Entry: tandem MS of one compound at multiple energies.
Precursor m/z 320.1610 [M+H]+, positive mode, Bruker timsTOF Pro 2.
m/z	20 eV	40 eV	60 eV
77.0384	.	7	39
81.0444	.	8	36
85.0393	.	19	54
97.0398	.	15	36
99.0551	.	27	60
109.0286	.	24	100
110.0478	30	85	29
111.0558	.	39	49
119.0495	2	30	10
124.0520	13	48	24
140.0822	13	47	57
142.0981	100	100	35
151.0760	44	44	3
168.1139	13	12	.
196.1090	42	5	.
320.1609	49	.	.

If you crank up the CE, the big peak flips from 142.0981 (C6H12N3O+) to 109.0286 (C6H5O2+).
FRAGMENTS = 196.1090 C9H14N3O2+; 168.1139 C8H14N3O+; 151.0760 C9H11O2+; 142.0981 C6H12N3O+; 140.0822 C6H10N3O+; 124.0520 C5H6N3O+; 119.0495 C8H7O+; 111.0558 C5H7N2O+
FORMULA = C16H21N3O4
SMILES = COc1ccc(OC(C)C(=O)N2CCN3C(=O)NCC3C2)cc1
NAME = 7-[2-(4-methoxyphenoxy)propanoyl]-octahydroimidazo[1,5-a]pyrazin-3-one
